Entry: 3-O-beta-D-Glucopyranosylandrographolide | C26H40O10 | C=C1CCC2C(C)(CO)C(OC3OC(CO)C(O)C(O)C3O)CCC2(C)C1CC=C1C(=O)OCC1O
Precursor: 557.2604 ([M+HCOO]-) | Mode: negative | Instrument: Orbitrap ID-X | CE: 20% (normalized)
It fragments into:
493.2416:1.00 "C26H37O9-"
331.1893:0.95 "C20H27O4-"
557.2582:0.77
161.0452:0.30 "C6H9O5-"
44.9979:0.26 "CHO2-"
511.2530:0.10 "C26H39O10-"
101.0242:0.08 "C4H5O3-"
71.0137:0.07 "C3H3O2-"
